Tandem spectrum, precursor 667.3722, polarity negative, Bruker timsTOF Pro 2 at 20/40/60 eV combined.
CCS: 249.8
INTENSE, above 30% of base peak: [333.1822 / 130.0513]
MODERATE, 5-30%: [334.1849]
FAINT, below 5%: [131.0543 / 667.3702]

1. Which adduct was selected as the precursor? [2M-H]-
2. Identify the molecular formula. C18H26N2O4
3. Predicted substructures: carboxylic acid; urea; benzene ring; morpholine
4. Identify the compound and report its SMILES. CCC(C)(C)c1ccc(CNC(=O)N2CCOC(C(=O)O)C2)cc1
5. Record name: 4-({[4-(2-methylbutan-2-yl)phenyl]methyl}carbamoyl)morpholine-2-carboxylic acid
